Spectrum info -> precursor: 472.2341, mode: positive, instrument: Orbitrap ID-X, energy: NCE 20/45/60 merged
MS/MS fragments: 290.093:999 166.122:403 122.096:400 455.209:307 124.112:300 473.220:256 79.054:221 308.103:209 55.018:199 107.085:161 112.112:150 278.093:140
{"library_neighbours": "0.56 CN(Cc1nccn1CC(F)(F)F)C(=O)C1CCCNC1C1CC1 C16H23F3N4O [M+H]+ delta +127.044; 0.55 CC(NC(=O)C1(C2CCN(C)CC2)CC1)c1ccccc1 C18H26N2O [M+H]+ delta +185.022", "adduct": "[M+H]+", "formula": "C27H29N5O3", "class": "Diphenylethers", "groups": "amide; benzene ring; piperidine; pyrazole", "smiles": "C=CC(=O)N1CCC(C2CCNc3c(C(N)=O)c(-c4ccc(Oc5ccccc5)cc4)nn32)CC1", "name": "Zanubrutinib"}
